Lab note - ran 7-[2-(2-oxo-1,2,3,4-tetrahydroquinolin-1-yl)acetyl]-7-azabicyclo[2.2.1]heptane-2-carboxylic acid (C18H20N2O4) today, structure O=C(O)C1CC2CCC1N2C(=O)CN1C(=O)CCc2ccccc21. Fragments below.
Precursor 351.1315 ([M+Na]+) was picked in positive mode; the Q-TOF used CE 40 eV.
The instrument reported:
107.048 / 20 [C7H7O+];
124.076 / 15 [C7H10NO+];
164.066 / 9;
164.072 / 16 [C9H10NO2+];
211.056 / 16;
228.063 / 100 [C11H11NNaO3+];
351.133 / 76 [C18H20N2NaO4+]
CCS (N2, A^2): 244.7
